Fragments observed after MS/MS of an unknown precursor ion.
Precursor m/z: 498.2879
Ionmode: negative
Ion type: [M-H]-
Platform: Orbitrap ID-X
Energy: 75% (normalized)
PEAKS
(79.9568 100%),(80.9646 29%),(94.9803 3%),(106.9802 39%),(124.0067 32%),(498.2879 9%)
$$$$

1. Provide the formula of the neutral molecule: C26H45NO6S
2. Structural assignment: CC(CCC(=O)NCCS(=O)(=O)O)C1CCC2C3C(O)CC4CC(O)CCC4(C)C3CCC12C
